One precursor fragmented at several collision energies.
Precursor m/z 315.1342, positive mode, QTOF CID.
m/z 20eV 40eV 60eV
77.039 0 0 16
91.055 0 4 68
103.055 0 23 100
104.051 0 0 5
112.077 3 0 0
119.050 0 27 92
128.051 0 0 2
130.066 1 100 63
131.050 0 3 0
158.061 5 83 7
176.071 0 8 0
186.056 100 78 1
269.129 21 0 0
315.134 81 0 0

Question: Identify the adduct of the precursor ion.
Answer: [M+H]+
Question: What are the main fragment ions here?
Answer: 269.129 C16H17N2O2+; 186.056 C11H8NO2+; 158.061 C10H8NO+; 130.066 C9H8N+; 91.055 C7H7+; 77.039 C6H5+
Question: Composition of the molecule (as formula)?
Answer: C17H18N2O4
Question: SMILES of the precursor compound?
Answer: Cc1ccc(-c2ocnc2C(=O)N2CCC(C)(C(=O)O)C2)cc1
